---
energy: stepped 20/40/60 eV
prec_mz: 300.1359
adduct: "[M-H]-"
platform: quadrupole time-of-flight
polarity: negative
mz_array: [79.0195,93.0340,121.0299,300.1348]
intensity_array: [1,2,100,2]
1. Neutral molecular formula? C16H19N3O3
2. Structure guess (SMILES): CC(C)n1cc(C(=O)N2CCOc3cc(O)ccc3C2)cn1
